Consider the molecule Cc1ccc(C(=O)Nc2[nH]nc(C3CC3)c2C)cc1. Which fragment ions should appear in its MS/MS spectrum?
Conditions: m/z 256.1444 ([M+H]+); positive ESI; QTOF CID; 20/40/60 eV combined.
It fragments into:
         idx          m/z    INTENSITY   annotation
===================================================
           1       65.039          7.2
           2       77.039          4.5        C6H5+
           3       91.054        100.0        C7H7+
           4      119.050         74.1       C8H7O+
           5      146.072          2.7      C8H8N3+
           6      164.083          6.6    C8H10N3O+
           7      238.135         87.3    C15H16N3+
           8      256.145         93.8   C15H18N3O+
CCS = 163.6
